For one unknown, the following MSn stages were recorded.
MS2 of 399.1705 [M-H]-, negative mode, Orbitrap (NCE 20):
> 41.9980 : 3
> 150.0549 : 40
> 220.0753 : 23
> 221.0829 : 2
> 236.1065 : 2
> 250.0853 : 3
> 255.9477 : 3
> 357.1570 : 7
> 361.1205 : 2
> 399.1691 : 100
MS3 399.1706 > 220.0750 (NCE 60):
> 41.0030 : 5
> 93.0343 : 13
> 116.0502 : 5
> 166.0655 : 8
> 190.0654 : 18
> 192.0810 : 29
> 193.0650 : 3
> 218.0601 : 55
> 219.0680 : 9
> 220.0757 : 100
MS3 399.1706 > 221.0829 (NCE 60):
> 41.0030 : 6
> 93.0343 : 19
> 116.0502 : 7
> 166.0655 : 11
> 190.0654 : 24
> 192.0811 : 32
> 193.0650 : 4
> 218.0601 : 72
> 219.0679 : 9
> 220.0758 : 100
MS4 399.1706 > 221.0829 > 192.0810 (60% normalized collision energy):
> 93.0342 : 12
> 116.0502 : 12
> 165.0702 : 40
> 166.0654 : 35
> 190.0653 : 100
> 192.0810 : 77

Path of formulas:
C25H23N2O3- -(C10H13NO2)-> C15H10NO-
C25H23N2O3- -(C10H12NO2)-> C15H11NO- -(CHO)-> C14H10N-
Q: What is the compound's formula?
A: C25H24N2O3
Q: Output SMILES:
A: COc1ccc(C(=O)NCC(c2ccc(OC)cc2)c2c[nH]c3ccccc23)cc1
